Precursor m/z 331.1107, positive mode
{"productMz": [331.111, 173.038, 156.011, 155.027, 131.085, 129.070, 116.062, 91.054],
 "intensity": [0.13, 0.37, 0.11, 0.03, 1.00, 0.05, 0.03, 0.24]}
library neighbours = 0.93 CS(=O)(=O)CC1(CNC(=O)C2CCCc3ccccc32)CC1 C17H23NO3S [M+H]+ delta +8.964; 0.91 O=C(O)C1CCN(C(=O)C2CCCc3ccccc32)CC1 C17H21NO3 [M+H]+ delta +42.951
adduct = [M+H]+
formula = C17H18N2O3S
groups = carboxylic acid, amide, benzene ring, thiazole
smiles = Cc1nc(CNC(=O)C2CCCc3ccccc32)sc1C(=O)O
instrument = Orbitrap ID-X
collision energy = stepped or merged NCE 20/30/60
